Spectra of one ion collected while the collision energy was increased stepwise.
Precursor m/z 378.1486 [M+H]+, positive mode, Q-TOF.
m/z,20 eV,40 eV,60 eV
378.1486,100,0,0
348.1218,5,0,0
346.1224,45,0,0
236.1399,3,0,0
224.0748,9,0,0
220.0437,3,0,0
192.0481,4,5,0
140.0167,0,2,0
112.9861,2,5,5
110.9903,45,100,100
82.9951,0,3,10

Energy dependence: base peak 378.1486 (C18H24N3O4S+) at low CE -> 110.9903 (C5H3OS+) at high CE.
formula	C18H23N3O4S
smiles	COC1(c2nc(C3CCOCC3)no2)CCN(C(=O)c2ccsc2)CC1
